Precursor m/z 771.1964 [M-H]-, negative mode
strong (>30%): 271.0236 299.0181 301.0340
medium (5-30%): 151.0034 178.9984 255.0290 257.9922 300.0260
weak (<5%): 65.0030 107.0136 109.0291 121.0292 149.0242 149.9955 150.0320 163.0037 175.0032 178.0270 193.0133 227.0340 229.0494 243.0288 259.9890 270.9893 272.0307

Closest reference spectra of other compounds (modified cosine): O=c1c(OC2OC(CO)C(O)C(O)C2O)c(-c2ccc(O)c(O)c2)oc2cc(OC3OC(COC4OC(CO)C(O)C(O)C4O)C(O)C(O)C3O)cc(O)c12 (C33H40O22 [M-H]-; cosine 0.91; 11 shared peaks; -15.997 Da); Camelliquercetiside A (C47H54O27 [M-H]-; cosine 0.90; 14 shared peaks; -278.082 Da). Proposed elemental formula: C33H40O21. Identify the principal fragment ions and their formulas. 301.0340 C15H9O7-, 300.0260 C15H8O7-, 299.0181 C15H7O7-, 271.0236 C14H7O6-, 255.0290 C14H7O5-, 151.0034 C7H3O4-, 121.0292 C7H5O2-, 107.0136 C6H3O2-. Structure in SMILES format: CC1OC(Oc2c(-c3ccc(O)c(O)c3)oc3cc(OC4OC(CO)C(O)C(O)C4O)cc(O)c3c2=O)C(O)C(O)C1OC1OC(CO)C(O)C(O)C1O. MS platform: Orbitrap ID-X. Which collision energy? NCE 60.
